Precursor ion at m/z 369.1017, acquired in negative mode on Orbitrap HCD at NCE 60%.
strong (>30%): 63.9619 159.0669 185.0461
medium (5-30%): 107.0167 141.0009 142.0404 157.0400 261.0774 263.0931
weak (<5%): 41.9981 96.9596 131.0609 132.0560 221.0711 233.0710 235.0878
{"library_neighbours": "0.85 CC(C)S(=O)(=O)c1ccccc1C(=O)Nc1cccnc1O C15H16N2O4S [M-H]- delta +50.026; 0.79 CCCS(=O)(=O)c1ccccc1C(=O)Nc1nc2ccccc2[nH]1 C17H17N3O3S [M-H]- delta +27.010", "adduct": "[M-H]-", "formula": "C18H18N4O3S", "precursor_ion": "C18H17N4O3S-", "fragments": "185.0461 C9H5N4O-; 159.0669 C8H7N4-; 63.9619 O2S-", "groups": "amide, sulfone, benzene ring", "smiles": "CC(C)S(=O)(=O)c1ccccc1C(=O)Nc1cccc(-c2ncn[nH]2)c1"}
